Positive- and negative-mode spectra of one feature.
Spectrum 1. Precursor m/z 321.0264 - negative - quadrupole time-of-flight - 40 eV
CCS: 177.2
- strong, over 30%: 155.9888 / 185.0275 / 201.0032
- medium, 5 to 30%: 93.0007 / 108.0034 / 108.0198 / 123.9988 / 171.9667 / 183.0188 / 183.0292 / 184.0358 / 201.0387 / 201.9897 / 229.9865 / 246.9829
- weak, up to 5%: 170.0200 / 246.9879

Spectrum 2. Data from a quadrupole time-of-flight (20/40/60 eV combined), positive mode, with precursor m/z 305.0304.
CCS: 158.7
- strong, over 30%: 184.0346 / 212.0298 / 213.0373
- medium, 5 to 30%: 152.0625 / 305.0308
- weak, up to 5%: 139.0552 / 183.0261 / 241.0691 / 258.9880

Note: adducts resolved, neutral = 322.0337 from 321.0264 as [M-H]-; 322.0337 from 305.0304 as [M+H-H2O]+.
formula	C15H14O4S2
fragments	from the [M-H]- precursor, 229.9865 C12H6OS2-; 184.0358 C12H8S-; 171.9667 C6H4O2S2-; 123.9988 C6H4OS-; 108.0034 C6H4S-
smiles	CCS(=O)(=O)c1ccc(Sc2ccccc2C(=O)O)cc1
